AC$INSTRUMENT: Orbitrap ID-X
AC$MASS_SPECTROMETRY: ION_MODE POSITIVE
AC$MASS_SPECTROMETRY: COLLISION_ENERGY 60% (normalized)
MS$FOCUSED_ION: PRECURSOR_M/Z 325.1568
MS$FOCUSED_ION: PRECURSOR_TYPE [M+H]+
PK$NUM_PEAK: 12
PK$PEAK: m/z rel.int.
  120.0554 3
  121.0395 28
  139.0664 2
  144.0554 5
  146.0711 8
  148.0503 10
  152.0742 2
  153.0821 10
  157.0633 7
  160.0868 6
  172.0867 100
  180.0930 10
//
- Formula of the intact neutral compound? C17H17FN6
- Structural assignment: Fc1c(C2CC2)ncnc1N1CCN(c2cccc(C#N)n2)CC1
